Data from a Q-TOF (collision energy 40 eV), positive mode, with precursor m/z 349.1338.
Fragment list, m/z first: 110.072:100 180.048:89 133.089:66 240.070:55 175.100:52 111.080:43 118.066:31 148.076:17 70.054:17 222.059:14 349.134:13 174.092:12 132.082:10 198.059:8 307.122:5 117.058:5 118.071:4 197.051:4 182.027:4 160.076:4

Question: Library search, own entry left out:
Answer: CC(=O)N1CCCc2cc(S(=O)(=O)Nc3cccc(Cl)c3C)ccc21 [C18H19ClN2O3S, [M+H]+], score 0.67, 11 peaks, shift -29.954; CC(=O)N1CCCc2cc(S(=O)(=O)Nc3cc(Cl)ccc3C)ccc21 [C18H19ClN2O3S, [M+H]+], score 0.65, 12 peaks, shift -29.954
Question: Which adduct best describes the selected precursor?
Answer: [M+H]+
Question: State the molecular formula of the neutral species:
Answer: C16H20N4O3S
Question: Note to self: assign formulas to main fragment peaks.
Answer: 240.070 C11H14NO3S+; 180.048 C9H10NOS+; 133.089 C9H11N+; 118.066 C8H8N+; 110.072 C5H8N3+
Question: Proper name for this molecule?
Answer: 1-acetyl-N-(3,5-dimethyl-1H-pyrazol-4-yl)-2-methyl-2,3-dihydro-1H-indole-5-sulfonamide
Question: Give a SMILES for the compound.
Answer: c1cc(S(=O)(=O)Nc2c(C)n[nH]c2C)cc2c1N(C(C)=O)C(C)C2
